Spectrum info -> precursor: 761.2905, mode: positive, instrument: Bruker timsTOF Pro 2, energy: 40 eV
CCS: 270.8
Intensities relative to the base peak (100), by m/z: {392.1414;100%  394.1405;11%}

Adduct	[2M+Na]+
Formula	C20H23N3O2S
